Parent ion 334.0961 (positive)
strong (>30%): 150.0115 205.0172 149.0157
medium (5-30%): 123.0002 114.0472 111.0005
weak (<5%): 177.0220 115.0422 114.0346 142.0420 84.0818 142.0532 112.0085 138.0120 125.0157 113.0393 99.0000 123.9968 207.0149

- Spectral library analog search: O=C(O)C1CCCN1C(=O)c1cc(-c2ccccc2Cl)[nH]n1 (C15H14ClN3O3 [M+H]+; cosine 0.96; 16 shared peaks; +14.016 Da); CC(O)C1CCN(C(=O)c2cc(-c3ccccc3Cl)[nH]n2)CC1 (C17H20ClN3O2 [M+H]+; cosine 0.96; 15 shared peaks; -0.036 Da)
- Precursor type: [M+H]+
- Neutral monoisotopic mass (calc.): 333.0880
- Formulas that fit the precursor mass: C15H8FN9 (+0.5 ppm), C16H16ClN3O3 (+2.4 ppm), C22H11N3O (-4.2 ppm); 76 CHNOPSFCl formulas within 10 ppm
- Which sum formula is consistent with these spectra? C16H16ClN3O3
- Composition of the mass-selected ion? C16H17ClN3O3+
- What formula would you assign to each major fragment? 205.0172 C10H6ClN2O+; 177.0220 C9H6ClN2+; 111.0005 C6H4Cl+
- Deduced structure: O=C(O)C1CCCN(C(=O)c2cc(-c3ccccc3Cl)[nH]n2)C1
- Which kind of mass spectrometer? Bruker timsTOF Pro 2
- Energy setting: 60 eV
- CCS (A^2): 176.5
